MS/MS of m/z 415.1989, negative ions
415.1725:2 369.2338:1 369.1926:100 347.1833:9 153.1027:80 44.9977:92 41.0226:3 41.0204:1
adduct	[M+HCOO]-
candidate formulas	C20H26N4O3 (+0.6 ppm), C13H32ClN6O2P (-1.6 ppm), C15H27ClN8O (+2.9 ppm), C15H26F4N4O2 (+4.1 ppm), C19H31ClN2O3 (-4.4 ppm); 29 CHNOPSFCl formulas within 5 ppm
formula	C20H26N4O3
fragments	369.1926 C20H25N4O3-, 153.1027 C8H13N2O-
neutral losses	CH2O2 (formic acid from the adduct) to 369.1926
smiles	O=C(NC1CC1)C1CCCN1C(=O)NCc1ccc(N2CCCC2=O)cc1
instrument	Orbitrap ID-X
collision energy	NCE 15
